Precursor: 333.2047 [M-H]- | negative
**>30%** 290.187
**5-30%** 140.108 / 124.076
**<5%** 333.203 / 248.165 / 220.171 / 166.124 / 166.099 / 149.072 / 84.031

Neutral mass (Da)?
334.2117
Which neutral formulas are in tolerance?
C16H26N6O2 (+0.8 ppm), C21H28F2O (+3.5 ppm), C14H31N4O3P (-4.2 ppm), C15H31ClN4O2 (-4.7 ppm), C18H35ClOS (+6.8 ppm); 20 CHNOPSFCl formulas within 10 ppm
Assigned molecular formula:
C16H26N6O2
What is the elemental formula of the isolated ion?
C16H25N6O2-
SMILES:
O=C(CC1CCCCC1)NC1CCC(C(=O)Nc2nnn[nH]2)CC1
Instrument:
Bruker timsTOF Pro 2
Collision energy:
40 eV
Collision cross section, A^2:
192.5
